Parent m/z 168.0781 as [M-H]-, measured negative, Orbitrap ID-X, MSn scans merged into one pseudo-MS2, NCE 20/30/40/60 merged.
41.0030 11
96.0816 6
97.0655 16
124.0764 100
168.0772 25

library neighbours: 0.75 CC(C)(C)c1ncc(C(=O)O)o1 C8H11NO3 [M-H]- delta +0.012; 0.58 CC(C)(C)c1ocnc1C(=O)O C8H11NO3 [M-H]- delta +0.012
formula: C7H11N3O2
rdbe: 4
smiles: Cc1nnc(CCC(=O)O)n1C
